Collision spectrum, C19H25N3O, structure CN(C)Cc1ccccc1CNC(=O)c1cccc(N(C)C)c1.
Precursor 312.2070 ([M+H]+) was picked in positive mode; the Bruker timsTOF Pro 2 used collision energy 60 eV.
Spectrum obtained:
77.0387 [73], 79.0544 [42], 80.0520 [9], 91.0544 [39], 93.0700 [13], 103.0547 [19], 104.0506 [26], 105.0576 [62], 105.0702 [47], 118.0655 [19], 120.0813 [100], 148.0760 [8], 165.0703 [6], 178.0781 [7], 208.1124 [7]
